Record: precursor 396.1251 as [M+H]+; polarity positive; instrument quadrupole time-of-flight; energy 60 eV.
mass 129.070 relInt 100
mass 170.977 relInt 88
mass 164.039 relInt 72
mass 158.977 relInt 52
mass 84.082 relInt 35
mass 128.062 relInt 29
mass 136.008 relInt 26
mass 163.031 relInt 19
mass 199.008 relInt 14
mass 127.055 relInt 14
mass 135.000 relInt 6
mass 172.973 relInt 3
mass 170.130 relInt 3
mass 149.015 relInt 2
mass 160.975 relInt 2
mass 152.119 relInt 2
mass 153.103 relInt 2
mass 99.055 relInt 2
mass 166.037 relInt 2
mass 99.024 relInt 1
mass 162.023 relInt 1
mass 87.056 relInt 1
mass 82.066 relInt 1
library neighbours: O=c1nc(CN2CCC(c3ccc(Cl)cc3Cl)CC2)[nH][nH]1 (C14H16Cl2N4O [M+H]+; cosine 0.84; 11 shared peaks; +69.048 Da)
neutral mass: 395.1167
candidate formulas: C11H21ClF3N5O5 (-1.3 ppm), C19H23Cl2N3O2 (+2.8 ppm), C13H21F4NO8 (-6.3 ppm), C11H22N7O5PS (+9.5 ppm); 151 CHNOPSFCl formulas within 10 ppm
formula: C19H23Cl2N3O2
fragments: 170.977 C8H5Cl2+; 164.039 C10H9Cl+; 129.070 C10H9+
diagnostic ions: 84.082 = tetrahydropyridinium (piperidine type)
smiles: O=C1NCCN1C1CCCN(C(=O)C2(c3ccc(Cl)c(Cl)c3)CCC2)C1
